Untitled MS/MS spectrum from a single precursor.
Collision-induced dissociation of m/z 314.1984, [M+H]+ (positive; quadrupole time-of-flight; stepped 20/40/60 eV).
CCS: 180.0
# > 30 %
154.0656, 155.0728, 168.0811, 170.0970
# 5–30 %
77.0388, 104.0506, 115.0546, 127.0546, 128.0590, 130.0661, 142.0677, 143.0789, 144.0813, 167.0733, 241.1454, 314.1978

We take [M+H]+, so the intact neutral weighs 314.1984 - 1.0073 = 313.1911 Da.
Got 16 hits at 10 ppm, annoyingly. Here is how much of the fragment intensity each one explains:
C14H24FN5O2 -0.9 ppm, 31%
C17H23N5O +2.8 ppm, 88%
C9H27N7O3S +4.8 ppm, 75%
Going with C17H23N5O here - most fragments fit it, +2.8 ppm off, RDBE 9.
Sub-formulas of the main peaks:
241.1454 C14H17N4+, loss of C3H7NO
77.0388 C6H5+, loss of C11H19N5O; phenyl
Solution: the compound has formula C17H23N5O and SMILES CNC(=O)CC(C)NCc1nnn(-c2ccccc2)c1C1CC1.
